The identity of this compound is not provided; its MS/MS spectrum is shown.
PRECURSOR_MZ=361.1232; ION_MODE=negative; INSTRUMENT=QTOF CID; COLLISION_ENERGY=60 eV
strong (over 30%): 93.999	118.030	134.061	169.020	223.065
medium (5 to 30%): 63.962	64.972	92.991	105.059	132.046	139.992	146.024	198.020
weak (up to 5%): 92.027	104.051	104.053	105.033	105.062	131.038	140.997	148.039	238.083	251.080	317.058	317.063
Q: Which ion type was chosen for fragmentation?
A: [M-H]-
Q: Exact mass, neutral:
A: 362.1300
Q: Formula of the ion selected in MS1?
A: C18H21N2O4S-
Q: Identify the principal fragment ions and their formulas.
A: 169.020 C7H7NO2S-; 134.061 C8H8NO-; 93.999 CH4NO2S-
Q: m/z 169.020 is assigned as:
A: C7H7NO2S-
Q: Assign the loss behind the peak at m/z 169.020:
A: C11H14NO2
Q: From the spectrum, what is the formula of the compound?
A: C18H22N2O4S
Q: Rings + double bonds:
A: 9
Q: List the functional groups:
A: amide; sulfonamide; benzene ring
Q: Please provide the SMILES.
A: CCOc1ccc(CN(C)C(=O)c2cccc(S(=O)(=O)NC)c2)cc1
